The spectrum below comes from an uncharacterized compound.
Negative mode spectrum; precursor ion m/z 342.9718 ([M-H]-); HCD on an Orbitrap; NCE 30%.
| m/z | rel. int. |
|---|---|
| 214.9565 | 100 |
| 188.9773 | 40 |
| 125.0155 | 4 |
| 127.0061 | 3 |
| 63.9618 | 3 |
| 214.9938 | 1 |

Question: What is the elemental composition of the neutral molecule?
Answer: C13H10Cl2N2O3S
Question: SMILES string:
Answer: c1cc(Cl)ccc1S(=O)(=O)CC(=O)Nc1ccc(Cl)cn1
